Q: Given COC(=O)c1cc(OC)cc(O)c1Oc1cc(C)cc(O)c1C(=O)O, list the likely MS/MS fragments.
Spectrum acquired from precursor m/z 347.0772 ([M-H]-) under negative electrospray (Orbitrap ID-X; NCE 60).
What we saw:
95.0139:6;105.0347:4 <C7H5O->;123.0089:12 <C6H3O3->;123.0452:3 <C7H7O2->;153.0193:90 <C7H5O4->;157.0659:16;159.0452:6;165.9908:6;173.0607:4;181.0141:100 <C8H5O5->;182.0220:13 <C8H6O5->;183.0450:3;185.0607:16;187.0399:6;201.0554:13;211.0397:8 <C13H7O3->;212.0475:5 <C13H8O3->;214.0267:7;229.0500:5 <C13H9O4->;288.0628:7 <C15H12O6->
